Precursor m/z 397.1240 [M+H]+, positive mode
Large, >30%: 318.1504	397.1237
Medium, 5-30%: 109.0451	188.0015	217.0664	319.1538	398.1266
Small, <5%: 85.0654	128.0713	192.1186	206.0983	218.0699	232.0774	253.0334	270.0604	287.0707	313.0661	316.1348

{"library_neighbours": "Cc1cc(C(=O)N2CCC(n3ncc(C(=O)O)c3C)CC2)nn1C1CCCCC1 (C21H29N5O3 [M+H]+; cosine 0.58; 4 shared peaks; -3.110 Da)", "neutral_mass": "396.1155", "formula": "C18H21FN2O5S", "precursor_ion": "C18H22FN2O5S+", "rdbe": "9", "smiles": "Cc1oc(S(N)(=O)=O)cc1C(=O)N(Cc1cccc(F)c1)CC1CCCO1", "instrument": "Bruker timsTOF Pro 2", "collision_energy": "20 eV", "ccs": "195.1"}
